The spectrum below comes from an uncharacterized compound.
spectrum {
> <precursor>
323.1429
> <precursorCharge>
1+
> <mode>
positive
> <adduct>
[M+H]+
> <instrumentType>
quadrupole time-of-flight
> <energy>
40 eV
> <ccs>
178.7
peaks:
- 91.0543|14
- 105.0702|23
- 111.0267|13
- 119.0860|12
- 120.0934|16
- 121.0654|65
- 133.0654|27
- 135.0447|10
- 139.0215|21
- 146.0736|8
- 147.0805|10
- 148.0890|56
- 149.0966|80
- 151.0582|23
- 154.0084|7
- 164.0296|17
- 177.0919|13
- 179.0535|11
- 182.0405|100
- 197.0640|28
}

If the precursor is [M+H]+, then M = 323.1429 - 1.0073 = 322.1356 Da.
Tolerance 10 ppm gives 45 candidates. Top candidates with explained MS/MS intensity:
C16H22N2O3S +1.6 ppm, 100%
C10H23N6O2PS +4.8 ppm, 100%
C9H19FN8O2S +6.4 ppm, 100%
Parsimony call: C16H22N2O3S (+1.6 ppm, RDBE 7) beats C10H23N6O2PS, which covers the fragments equally but needs more heteroatom kinds.
Explaining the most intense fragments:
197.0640 C10H13O2S+, loss of C6H10N2O
182.0405 C9H10O2S+, loss of C7H13N2O
149.0966 C10H13O+, loss of C6H10N2O2S
148.0890 C10H12O+, loss of C6H11N2O2S
121.0654 C8H9O+, loss of C8H14N2O2S
These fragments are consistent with 1-(3-tert-butyl-4-ethoxybenzenesulfonyl)-4-methyl-1H-imidazole, C16H22N2O3S (CCOc1ccc(S(=O)(=O)n2cnc(C)c2)cc1C(C)(C)C).
